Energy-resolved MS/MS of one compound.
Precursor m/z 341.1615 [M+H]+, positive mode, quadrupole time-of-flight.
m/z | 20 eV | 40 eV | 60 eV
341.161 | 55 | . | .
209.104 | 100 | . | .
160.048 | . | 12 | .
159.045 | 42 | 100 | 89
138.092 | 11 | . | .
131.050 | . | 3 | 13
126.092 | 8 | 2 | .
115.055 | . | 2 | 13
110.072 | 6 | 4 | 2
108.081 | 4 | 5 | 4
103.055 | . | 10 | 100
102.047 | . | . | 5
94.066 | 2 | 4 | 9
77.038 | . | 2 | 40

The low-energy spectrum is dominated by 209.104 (C9H13N4O2+), the high-energy spectrum by 103.055 (C8H7+).
FRAGMENTS	209.104 C9H13N4O2+; 159.045 C10H7O2+; 131.050 C9H7O+; 115.055 C9H7+; 103.055 C8H7+; 77.038 C6H5+
FORMULA	C18H20N4O3
SMILES	COC1CN(C(=O)c2oc3ccccc3c2C)CC1c1cn(C)nn1
